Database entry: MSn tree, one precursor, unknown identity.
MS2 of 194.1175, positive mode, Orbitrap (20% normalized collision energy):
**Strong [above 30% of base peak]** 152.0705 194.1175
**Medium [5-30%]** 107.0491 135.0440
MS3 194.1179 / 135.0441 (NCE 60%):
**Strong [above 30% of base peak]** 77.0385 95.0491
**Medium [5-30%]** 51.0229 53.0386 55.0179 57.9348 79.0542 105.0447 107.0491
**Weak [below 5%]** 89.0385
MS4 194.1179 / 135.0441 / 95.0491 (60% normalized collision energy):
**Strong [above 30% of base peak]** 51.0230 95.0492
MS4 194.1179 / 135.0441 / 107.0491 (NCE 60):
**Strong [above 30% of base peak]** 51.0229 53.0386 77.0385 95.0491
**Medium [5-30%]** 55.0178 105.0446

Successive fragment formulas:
C11H16NO2+, minus C3H9N gives C8H7O2+, minus C2O gives C6H7O+
C11H16NO2+, minus C3H9N gives C8H7O2+, minus CO gives C7H7O+
{"adduct": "[M+H-H2O]+", "formula": "C11H17NO3", "smiles": "CC(C)NCC(O)c1ccc(O)c(O)c1", "name": "Isoproterenol"}
